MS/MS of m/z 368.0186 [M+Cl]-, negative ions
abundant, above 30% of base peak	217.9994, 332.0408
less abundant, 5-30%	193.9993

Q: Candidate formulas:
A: C13H11ClF3N3O2 (0.0 ppm), C11H8ClN9O2 (+0.8 ppm), C11H16ClF3NO3P (-4.9 ppm); 44 CHNOPSFCl formulas within 5 ppm
Q: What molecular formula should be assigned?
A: C13H11ClF3N3O2
Q: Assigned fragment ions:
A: 332.0408 C13H10ClF3N3O2-; 193.9993 C7H4ClF3N-
Q: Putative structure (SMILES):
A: O=c1n(C)c(Nc2ccc(Cl)c(C(F)(F)F)c2)cc(=O)n1C
Q: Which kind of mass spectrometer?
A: Orbitrap ID-X
Q: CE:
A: NCE 15/20/60 merged
